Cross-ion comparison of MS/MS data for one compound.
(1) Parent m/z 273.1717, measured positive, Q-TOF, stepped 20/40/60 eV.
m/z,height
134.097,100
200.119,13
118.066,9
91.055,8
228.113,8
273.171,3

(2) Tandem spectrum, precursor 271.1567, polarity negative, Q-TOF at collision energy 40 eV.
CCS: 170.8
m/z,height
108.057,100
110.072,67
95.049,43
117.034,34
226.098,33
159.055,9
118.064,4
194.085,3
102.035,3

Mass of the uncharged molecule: 272.1644 from 273.1717 as [M+H]+; 272.1640 from 271.1567 as [M-H]-.
1. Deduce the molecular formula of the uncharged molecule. C15H20N4O
2. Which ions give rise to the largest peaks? from the [M-H]- precursor, 226.098 C13H12N3O-; 159.055 C9H7N2O-; 117.034 C8H5O-; 110.072 C5H8N3-; 108.057 C5H6N3-
3. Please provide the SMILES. Cc1cc(NC(=O)C(c2ccccc2)N(C)C)n(C)n1
4. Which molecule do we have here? N-(1,3-dimethyl-1H-pyrazol-5-yl)-2-(dimethylamino)-2-phenylacetamide
